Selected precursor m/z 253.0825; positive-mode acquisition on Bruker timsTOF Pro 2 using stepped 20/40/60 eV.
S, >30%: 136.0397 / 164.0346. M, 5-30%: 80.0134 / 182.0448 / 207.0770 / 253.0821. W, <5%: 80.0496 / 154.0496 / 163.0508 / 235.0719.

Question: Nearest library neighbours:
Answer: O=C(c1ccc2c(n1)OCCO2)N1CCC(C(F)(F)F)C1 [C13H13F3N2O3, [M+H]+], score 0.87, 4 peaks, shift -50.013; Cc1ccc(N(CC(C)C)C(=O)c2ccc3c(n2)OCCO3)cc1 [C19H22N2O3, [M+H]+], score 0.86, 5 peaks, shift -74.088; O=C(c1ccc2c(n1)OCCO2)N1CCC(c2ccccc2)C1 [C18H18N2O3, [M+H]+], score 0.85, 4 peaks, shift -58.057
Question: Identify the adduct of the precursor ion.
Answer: [M+H]+
Question: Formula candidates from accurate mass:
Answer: C12H16N2S2 (-1.1 ppm), C11H12N2O5 (+2.4 ppm), C9H17O6P (-4.2 ppm), C14H17ClS (+5.1 ppm), C9H9FN6O2 (-7.5 ppm); 22 CHNOPSFCl formulas within 10 ppm
Question: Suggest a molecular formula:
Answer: C11H12N2O5
Question: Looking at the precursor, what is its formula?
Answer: C11H13N2O5+
Question: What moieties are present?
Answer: carboxylic acid, amide, pyridine
Question: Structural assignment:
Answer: CC(NC(=O)c1ccc2c(n1)OCCO2)C(=O)O
